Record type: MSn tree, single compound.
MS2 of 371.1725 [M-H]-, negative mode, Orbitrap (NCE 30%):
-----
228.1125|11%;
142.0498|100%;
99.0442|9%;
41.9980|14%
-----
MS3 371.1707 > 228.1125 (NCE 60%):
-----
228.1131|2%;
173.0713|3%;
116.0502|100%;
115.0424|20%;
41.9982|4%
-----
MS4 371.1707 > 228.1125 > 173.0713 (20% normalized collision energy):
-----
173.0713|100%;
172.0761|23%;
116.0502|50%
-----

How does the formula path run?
C19H23N4O4- -(C6H9NO3)-> C13H14N3O- -(C3H5N)-> C10H9N2O-
What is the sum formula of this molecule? C19H24N4O4. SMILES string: C1CN(C(=O)c2cc3ccccc3[nH]2)CCN1C(=O)NC(C(=O)O)C(C)C.
